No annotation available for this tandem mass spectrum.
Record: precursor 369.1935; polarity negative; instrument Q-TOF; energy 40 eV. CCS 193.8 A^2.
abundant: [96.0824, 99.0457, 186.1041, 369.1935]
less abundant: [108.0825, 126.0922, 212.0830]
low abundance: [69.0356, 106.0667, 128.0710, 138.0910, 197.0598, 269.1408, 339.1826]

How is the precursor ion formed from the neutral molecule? [M-H]-. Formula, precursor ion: C20H25N4O3-. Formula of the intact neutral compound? C20H26N4O3. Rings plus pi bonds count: 10. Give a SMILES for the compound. Cc1ccc(-n2nc(C)cc2NC(=O)N2CCOC3(CCCOC3)C2)cc1. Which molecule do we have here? N-[3-methyl-1-(4-methylphenyl)-1H-pyrazol-5-yl]-1,8-dioxa-4-azaspiro[5.5]undecane-4-carboxamide.
